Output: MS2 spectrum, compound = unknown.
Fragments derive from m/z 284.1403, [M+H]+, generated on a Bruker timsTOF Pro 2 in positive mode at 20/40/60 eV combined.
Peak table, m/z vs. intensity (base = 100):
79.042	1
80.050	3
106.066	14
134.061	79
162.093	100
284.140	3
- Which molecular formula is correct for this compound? C16H17N3O2
- Report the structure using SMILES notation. O=C(NC1CCCOC1c1ccncc1)c1ccncc1
- Title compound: N-[(2R,3S)-2-(pyridin-4-yl)oxan-3-yl]pyridine-4-carboxamide
